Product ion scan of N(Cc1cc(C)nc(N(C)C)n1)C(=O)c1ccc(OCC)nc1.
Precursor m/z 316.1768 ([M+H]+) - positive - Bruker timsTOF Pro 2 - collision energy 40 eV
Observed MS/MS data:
tall (>30%) at m/z 122.0242.
medium (5-30%) at m/z 150.0556,166.1220,94.0291.
short (<5%) at m/z 151.0986,150.1031,165.1138,270.1346.
Collision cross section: 186.6
